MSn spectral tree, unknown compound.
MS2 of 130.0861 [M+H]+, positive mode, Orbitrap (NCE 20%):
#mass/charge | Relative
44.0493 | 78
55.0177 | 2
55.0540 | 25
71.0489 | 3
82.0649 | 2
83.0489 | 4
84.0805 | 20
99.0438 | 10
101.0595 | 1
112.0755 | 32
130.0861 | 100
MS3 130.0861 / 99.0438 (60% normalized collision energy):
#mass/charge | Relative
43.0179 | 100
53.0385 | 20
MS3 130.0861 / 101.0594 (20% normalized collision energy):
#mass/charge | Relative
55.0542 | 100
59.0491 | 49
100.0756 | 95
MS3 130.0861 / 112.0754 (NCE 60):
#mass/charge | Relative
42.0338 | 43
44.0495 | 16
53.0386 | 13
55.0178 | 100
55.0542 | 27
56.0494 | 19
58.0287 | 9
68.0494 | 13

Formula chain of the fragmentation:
C6H12NO2+, minus CH5N gives C5H7O2+
C6H12NO2+, minus CH3N gives C5H9O2+
C6H12NO2+, minus H2O gives C6H10NO+
Molecular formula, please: C6H11NO2. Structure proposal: CN1CC(CC(=O)O)C1.
